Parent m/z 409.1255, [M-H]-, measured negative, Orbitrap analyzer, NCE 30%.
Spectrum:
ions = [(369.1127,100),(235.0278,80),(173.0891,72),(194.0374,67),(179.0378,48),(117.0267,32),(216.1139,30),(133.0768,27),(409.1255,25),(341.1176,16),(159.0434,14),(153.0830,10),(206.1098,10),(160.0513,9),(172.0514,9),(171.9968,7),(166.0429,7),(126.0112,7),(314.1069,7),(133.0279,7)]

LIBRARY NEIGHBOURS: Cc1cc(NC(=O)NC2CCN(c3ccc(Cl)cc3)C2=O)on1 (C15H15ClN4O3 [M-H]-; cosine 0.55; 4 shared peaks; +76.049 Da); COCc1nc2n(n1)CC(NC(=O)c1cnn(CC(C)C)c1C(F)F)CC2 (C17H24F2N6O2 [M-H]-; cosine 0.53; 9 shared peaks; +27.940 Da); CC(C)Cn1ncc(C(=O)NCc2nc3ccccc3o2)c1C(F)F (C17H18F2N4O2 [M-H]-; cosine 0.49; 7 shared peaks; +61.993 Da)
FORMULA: C19H21ClF2N4O2
FRAGMENTS: 369.1127 C19H18ClN4O2-, 341.1176 C18H18ClN4O-, 235.0278 C11H8ClN2O2-, 216.1139 C12H14N3O-, 194.0374 C8H5FN3O2-, 173.0891 C8H11F2N2-, 133.0768 C8H9N2-, 117.0267 C4H3F2N2-
SMILES: C1(NC(=O)c2cnn(CC(C)C)c2C(F)F)CCN(c2ccc(Cl)cc2)C1=O
NAME: N-[1-(4-chlorophenyl)-2-oxopyrrolidin-3-yl]-5-(difluoromethyl)-1-(2-methylpropyl)-1H-pyrazole-4-carboxamide
